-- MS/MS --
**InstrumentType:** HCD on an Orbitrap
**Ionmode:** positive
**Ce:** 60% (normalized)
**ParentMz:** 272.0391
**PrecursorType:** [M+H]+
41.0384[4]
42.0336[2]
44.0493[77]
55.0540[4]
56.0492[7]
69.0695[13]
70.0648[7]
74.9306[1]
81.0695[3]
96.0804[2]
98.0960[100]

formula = C10H14BrN3O
smiles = c1nc(OCC2CCCNC2)ncc1Br
